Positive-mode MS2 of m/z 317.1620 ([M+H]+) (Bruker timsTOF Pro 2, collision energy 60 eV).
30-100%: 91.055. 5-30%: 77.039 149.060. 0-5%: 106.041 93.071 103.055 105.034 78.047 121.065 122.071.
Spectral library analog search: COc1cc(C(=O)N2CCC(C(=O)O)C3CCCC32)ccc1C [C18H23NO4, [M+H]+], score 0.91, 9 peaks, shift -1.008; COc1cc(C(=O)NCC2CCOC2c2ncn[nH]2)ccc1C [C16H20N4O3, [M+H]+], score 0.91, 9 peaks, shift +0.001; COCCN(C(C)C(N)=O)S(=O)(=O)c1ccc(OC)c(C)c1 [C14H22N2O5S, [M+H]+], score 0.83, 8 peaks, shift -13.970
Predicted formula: C16H20N4O3
SMILES: COc1cccc(C(=O)NCC2CCOC2c2ncn[nH]2)c1C
